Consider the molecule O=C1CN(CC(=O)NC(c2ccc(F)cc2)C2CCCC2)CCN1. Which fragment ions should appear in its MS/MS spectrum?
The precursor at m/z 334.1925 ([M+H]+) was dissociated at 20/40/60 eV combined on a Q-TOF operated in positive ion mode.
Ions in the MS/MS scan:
81.0707 2 C6H9+
83.0299 4
85.0767 6 C4H9N2+
109.0455 100 C7H6F+
113.0717 5 C5H9N2O+
130.0985 10 C5H12N3O+
135.0616 4 C9H8F+
158.0935 12 C6H12N3O2+
177.1084 29 C12H14F+
306.1983 8 C17H25FN3O+
334.1929 3 C18H25FN3O2+
